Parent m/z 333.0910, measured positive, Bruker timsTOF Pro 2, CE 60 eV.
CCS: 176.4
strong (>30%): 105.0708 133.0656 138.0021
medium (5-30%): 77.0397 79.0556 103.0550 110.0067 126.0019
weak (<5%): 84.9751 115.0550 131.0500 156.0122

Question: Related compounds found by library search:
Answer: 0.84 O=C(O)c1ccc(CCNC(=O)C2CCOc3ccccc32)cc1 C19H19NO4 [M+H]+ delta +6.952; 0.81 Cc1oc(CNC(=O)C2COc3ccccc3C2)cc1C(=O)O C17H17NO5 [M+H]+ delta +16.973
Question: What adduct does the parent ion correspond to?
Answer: [M+H]+
Question: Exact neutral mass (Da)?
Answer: 332.0831
Question: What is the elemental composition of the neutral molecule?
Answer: C16H16N2O4S
Question: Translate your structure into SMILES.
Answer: O=C(O)c1csc(CCNC(=O)C2CCOc3ccccc32)n1
